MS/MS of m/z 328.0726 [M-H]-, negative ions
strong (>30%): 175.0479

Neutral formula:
C14H14F3N3OS
Suggested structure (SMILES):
O=C(NCCn1nc(C(F)(F)F)cc1C1CC1)c1ccsc1
Instrument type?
Orbitrap ID-X
CE:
30% (normalized)
